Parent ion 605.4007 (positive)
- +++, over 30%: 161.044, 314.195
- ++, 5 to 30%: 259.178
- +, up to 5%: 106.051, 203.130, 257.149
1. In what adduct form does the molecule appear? [2M+Na]+
2. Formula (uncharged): C15H25N5O
3. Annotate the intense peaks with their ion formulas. 314.195 C15H25N5NaO+; 161.044 C5H6N4NaO+
4. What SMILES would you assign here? CCn1cc(NC(=O)N2CC3CCC(C)(C2)C3(C)C)nn1
5. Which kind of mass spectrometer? Bruker timsTOF Pro 2
6. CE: 60 eV
7. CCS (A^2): 264.1
